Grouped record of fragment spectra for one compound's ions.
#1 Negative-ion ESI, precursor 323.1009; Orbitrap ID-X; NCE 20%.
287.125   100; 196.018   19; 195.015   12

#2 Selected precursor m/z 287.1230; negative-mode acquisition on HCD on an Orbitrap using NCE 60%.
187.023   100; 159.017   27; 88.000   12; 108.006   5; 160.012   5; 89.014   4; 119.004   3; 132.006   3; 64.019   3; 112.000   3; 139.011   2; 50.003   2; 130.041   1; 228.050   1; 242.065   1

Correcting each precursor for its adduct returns 288.1315 from 323.1009 as [M+Cl]-; 288.1303 from 287.1230 as [M-H]-.
Formula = C11H15F3N6
Fragments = from the [M+Cl]- precursor, 287.125 C11H14F3N6-
Smiles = N(C)(CC)CCNc1ccc2nnc(C(F)(F)F)n2n1
